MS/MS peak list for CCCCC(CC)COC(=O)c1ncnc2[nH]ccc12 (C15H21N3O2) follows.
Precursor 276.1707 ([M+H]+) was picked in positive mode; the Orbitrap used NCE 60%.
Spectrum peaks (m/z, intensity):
- BIG PEAKS, over 30%: 118.040 [C6H4N3+]	136.050 [C6H6N3O+]
- MID-SIZE PEAKS, 5 to 30%: 57.070 [C4H9+]
- SMALL PEAKS, up to 5%: 43.054 [C3H7+]	41.038 [C3H5+]	164.045 [C7H6N3O2+]
